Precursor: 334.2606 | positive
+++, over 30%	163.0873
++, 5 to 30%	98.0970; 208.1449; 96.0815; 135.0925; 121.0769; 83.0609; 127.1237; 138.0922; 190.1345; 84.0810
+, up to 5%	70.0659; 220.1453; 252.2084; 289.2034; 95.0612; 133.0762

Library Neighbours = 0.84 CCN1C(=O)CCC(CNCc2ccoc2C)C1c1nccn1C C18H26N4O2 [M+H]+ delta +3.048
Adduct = [M+H]+
Neutral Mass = 333.2529
Candidate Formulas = C18H31N5O (+1.4 ppm), C18H39NS2 (+2.8 ppm), C17H36ClN3O (-4.1 ppm); 8 CHNOPSFCl formulas within 10 ppm
Formula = C18H31N5O
Name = (5R,6S)-1-ethyl-6-(1-methyl-1H-imidazol-2-yl)-5-{[(1-methylpiperidin-4-yl)amino]methyl}piperidin-2-one
Smiles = CCN1C(=O)CCC(CNC2CCN(C)CC2)C1c1nccn1C
Instrument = Bruker timsTOF Pro 2
Collision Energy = 40 eV
Ccs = 177.7
